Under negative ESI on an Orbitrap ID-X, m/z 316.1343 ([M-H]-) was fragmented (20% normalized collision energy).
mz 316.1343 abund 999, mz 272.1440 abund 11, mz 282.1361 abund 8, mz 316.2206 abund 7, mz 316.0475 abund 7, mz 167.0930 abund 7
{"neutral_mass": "317.1416", "candidate_formulas": "C21H19NO2 (0.0 ppm), C12H21FN5O2P (-0.4 ppm), C13H23N3O4S (+2.0 ppm); 21 CHNOPSFCl formulas within 5 ppm", "formula": "C21H19NO2", "smiles": "O=c1c(-c2ccccc2)c(O)c2c(n1-c1ccccc1)CCCC2"}
